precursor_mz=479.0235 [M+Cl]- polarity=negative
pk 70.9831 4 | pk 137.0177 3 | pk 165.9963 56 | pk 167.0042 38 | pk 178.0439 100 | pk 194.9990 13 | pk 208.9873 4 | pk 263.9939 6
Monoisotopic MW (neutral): 444.0538. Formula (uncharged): C17H15F3N4O3S2. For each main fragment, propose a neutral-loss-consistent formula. 165.9963 C7H4NO2S-. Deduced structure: c1(C)nnc2sc(C(=O)NCc3ccc(S(=O)(=O)C(F)(F)F)cc3)c(N)c2c1C. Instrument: Orbitrap ID-X. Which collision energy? NCE 60.
